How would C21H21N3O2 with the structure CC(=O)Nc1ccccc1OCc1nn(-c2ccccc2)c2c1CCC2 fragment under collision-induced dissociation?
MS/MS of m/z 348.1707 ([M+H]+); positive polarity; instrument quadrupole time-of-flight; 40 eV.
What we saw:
104.0500: 3 C7H6N+
117.0580: 3 C8H7N+
130.0667: 3 C9H8N+
156.0816: 9
157.0883: 6
169.0777: 3 C11H9N2+
170.0968: 4
197.1081: 100 C13H13N2+
